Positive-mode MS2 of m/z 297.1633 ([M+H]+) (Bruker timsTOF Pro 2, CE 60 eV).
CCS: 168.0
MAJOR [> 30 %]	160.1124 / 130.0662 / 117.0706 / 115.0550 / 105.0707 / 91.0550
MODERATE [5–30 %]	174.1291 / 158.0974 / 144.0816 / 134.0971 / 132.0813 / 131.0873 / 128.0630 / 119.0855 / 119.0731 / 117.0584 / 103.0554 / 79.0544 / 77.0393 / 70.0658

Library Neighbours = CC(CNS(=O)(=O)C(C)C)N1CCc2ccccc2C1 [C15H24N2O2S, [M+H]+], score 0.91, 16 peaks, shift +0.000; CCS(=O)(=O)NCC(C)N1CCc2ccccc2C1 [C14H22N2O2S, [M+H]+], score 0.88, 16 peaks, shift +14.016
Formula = C15H24N2O2S
Name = N-[2-(1,2,3,4-tetrahydroisoquinolin-2-yl)propyl]propane-1-sulfonamide
Smiles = CCCS(=O)(=O)NCC(C)N1CCc2ccccc2C1
